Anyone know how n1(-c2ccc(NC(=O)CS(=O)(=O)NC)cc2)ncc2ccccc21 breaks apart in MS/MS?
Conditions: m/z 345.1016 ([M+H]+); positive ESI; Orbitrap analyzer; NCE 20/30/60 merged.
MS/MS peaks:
**large [>30%]** 210.1025 345.1014 250.0975
**medium [5-30%]** 222.1025 234.1026 194.0836 193.0758 195.0914 209.0947 123.0238 92.0491 182.0837 314.0594 236.0816 208.0869 207.0913
